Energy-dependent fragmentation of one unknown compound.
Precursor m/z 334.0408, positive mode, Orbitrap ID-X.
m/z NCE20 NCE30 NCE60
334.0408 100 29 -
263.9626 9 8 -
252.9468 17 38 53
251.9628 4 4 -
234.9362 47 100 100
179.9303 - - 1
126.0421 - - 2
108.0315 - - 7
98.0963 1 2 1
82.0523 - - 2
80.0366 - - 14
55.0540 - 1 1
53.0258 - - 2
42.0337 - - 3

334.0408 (C11H17IN3O+) dominates at low energy and 234.9362 (C5H4IN2O+) at high energy.
- Name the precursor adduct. [M+H]+
- Formula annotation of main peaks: 234.9362 C5H4IN2O+; 80.0366 C4H4N2+
- Which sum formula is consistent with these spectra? C11H16IN3O
- SMILES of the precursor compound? CC1CCCCN1C(=O)c1nn(C)cc1I
